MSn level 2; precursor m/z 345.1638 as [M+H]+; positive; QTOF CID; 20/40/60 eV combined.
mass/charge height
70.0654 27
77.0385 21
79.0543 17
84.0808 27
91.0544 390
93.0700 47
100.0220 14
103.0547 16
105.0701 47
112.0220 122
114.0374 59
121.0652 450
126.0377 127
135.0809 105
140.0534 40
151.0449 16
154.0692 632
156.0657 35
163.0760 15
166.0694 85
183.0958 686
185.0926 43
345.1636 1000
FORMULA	C19H24N2O2S
SMILES	COc1ccccc1CCC(=O)N1CCCC(c2nc(C)cs2)C1
